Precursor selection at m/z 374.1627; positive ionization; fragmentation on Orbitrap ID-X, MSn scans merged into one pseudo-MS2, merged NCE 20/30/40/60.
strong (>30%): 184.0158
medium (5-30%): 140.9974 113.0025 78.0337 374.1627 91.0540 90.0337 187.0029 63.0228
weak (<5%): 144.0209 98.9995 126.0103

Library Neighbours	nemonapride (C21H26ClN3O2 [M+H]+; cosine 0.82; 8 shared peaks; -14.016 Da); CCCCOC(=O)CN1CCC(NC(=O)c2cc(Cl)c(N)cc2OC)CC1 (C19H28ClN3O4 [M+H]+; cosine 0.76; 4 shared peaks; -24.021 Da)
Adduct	[M+H]+
Formula	C20H24ClN3O2
Diagnostic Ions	91.0540 = benzyl/tropylium
Class	Benzylpiperidines
Smiles	COc1cc(N)c(Cl)cc1C(=O)NC1CCN(Cc2ccccc2)CC1
Name	Clebopride
